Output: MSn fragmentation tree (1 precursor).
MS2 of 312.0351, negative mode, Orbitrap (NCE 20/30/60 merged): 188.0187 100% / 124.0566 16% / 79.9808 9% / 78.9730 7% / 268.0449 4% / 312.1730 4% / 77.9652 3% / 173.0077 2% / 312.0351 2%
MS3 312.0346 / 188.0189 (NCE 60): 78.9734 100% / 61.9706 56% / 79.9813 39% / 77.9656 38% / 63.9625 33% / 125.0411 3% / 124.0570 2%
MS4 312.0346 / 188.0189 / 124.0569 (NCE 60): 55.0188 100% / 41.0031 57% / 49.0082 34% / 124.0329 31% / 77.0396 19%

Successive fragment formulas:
C13H11FNO5S-, minus C6H4O3 gives C7H7FNO2S-
1. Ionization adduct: [M-H]-
2. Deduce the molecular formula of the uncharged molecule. C13H12FNO5S
3. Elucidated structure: O=S(=O)(NCc1ccc(C(=O)O)o1)c1ccc(F)cc1C
